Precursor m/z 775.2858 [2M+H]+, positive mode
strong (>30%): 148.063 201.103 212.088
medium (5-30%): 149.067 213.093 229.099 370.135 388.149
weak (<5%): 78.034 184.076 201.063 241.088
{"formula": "C20H19F2N3O3", "precursor_ion": "C40H39F4N6O6+", "smiles": "O=C1Cc2cc(NC3CCCN(c4ccc(OC(F)F)cc4)C3=O)ccc2N1", "instrument": "Bruker timsTOF Pro 2", "collision_energy": "60 eV", "ccs": "269.8"}
